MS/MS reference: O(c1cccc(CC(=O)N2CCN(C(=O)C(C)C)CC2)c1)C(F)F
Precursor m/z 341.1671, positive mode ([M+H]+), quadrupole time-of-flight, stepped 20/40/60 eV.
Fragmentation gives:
83.0293   3
85.0762   3
87.0918   51
91.0547   3
107.0494   9
109.0452   14
132.0812   6
139.1231   3
157.0465   44
157.1340   13
159.0810   4
160.0764   12
203.1179   3
204.1024   3
251.1189   10
271.1255   100
273.1572   24
301.1539   2
321.1609   37
341.1668   21
